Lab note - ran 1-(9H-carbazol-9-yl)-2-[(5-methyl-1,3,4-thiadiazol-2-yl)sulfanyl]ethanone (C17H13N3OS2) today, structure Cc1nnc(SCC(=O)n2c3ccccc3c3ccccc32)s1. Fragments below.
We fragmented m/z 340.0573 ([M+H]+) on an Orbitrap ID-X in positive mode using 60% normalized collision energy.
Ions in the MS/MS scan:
42.0339  33, 43.0179  8, 69.0448  100, 81.0336  4, 168.0814  6, 172.9845  11, 180.0815  6
